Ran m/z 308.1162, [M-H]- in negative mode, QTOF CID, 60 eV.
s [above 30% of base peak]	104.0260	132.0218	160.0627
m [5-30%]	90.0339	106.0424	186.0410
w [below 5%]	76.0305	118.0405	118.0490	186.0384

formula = C16H15N5O2
smiles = c1ccc(OC)cc1CC(=O)Nc1nnc(-c2ccccn2)[nH]1
